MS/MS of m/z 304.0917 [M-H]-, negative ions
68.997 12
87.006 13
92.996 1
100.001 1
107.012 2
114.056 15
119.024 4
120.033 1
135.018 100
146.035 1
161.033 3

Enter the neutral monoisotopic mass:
305.0987
Neutral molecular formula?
C12H14F3N3O3
functional_groups:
carboxylic acid; amide; pyrrolidine; pyrazole; trifluoromethyl
Give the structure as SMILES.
CC(C(=O)N1CCCC1C(=O)O)n1ccc(C(F)(F)F)n1
MS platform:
Bruker timsTOF Pro 2
CE:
60 eV
CCS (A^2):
166.4
